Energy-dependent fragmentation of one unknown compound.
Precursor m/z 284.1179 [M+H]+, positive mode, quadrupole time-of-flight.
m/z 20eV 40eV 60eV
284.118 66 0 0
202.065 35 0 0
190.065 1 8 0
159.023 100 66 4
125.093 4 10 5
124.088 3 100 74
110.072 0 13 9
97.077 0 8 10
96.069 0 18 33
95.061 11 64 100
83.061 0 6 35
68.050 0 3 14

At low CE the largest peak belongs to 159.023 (C5H7N2O2S+); by high CE, 95.061 (C5H7N2+) is largest.
Exercise: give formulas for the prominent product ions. 202.065 C7H12N3O2S+; 159.023 C5H7N2O2S+; 124.088 C6H10N3+; 110.072 C5H8N3+; 96.069 C5H8N2+; 95.061 C5H7N2+; 83.061 C4H7N2+
Proposed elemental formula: C11H17N5O2S
Report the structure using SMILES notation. CN(Cc1cnn(C)c1)S(=O)(=O)c1c(C)n[nH]c1C
Q: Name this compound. N,3,5-trimethyl-N-[(1-methyl-1H-pyrazol-4-yl)methyl]-1H-pyrazole-4-sulfonamide
